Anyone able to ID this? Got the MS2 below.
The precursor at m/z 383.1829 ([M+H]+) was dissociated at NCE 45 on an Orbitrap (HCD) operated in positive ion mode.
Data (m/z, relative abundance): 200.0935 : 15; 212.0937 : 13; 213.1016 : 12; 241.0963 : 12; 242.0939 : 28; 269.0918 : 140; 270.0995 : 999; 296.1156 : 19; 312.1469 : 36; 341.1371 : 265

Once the [M+H]+ adduct is accounted for, M = 383.1829 - 1.0073 = 382.1756 Da.
Formula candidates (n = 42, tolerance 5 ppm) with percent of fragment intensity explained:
C11H24ClFN10O2 0.0 ppm, 97%
C19H22N6O3 +0.7 ppm, 100%
C17H24F2N6S +1.3 ppm, 99%
C16H23FN6O4 -2.2 ppm, 90%
C17H27N4O4P -3.6 ppm, 90%
Tied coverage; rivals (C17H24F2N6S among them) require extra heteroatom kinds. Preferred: C19H22N6O3, +0.7 ppm, RDBE 12.
What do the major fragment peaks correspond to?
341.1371 C16H17N6O3+, loss of propene (C3H6)
312.1469 C16H18N5O2+, loss of C3H5NO
270.0995 C13H12N5O2+, loss of C6H11NO
Pretty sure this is CC(Oc1ccc2c(c1)OCCn1cc(-c3ncnn3C(C)C)nc1-2)C(N)=O - formula checks out as C19H22N6O3.
Heads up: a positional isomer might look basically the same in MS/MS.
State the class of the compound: Benzenoids / Phenol ethers
